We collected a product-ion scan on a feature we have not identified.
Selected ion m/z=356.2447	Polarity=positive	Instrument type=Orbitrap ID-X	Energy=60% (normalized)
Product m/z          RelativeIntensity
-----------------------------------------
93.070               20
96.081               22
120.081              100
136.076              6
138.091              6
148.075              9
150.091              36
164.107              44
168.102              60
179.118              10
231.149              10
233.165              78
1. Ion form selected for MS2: [M+H]+
2. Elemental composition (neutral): C20H29N5O
3. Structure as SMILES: COc1c(C)cnc(CN2CCCC(N(C)c3ncc(C)cn3)C2)c1C
